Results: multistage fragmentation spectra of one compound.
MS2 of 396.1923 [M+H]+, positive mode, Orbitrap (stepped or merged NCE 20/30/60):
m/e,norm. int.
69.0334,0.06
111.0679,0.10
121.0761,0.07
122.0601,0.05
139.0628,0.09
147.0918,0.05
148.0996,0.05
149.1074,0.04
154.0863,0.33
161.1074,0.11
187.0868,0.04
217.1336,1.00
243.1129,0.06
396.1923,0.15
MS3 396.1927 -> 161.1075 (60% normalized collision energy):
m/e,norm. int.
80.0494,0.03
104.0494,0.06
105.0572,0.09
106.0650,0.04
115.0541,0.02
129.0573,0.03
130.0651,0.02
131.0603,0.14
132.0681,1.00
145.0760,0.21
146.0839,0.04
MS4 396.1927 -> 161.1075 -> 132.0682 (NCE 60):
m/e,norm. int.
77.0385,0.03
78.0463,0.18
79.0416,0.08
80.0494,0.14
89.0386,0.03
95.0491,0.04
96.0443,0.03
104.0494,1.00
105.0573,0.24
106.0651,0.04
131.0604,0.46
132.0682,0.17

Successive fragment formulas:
C22H26N3O4+ -(C12H13NO4)-> C10H13N2+ -(C2H5)-> C8H8N2+
Identify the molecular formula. C22H25N3O4
Compound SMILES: O=C(C1CC1)N1CCCc2cc(NC(=O)Nc3cc(OC)cc(OC)c3)ccc21
